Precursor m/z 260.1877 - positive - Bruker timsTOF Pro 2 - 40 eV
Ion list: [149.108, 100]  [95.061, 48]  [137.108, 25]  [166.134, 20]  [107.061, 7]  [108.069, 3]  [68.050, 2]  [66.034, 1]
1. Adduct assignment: [M+H]+
2. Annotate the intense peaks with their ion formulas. 149.108 C9H13N2+, 137.108 C8H13N2+, 95.061 C5H7N2+
3. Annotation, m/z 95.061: C5H7N2+
4. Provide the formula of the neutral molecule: C14H21N5
5. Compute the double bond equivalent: 7
6. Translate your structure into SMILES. Cc1n[nH]cc1CNCCc1cn2c(n1)CCCC2
7. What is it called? (2-{5H,6H,7H,8H-imidazo[1,2-a]pyridin-2-yl}ethyl)[(3-methyl-1H-pyrazol-4-yl)methyl]amine
